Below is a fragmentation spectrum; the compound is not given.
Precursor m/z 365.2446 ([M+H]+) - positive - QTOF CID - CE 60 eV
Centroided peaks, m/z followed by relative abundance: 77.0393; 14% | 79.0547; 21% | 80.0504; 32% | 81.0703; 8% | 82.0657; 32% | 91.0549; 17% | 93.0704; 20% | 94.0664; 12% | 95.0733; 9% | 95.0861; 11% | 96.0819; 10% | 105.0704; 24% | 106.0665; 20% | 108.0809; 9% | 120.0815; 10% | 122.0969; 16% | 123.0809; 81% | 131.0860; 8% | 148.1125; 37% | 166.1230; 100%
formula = C20H32N2O4
smiles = C1CCC2(CCNCC2)C1C(=O)NCC1(C(=O)OC)CC12CCOCC2
